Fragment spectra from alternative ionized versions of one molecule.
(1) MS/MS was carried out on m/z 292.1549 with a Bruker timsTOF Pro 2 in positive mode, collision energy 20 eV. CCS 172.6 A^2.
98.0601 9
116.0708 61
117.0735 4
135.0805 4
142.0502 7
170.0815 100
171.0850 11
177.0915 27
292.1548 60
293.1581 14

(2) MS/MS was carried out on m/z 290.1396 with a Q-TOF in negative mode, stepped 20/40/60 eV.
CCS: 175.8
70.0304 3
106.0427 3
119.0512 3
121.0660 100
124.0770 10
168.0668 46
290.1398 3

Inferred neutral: 291.1476 from 292.1549 as [M+H]+, 291.1469 from 290.1396 as [M-H]-
Assigned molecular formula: C16H21NO4. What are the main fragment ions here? from the [M-H]- precursor, 168.0668 C8H10NO3-; 124.0770 C7H10NO-; 121.0660 C8H9O-; 119.0512 C8H7O-; 106.0427 C7H6O-. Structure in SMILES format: Cc1cccc(OCCC(=O)N2CCC(C(=O)O)C2)c1C. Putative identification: 1-[3-(2,3-dimethylphenoxy)propanoyl]pyrrolidine-3-carboxylic acid.
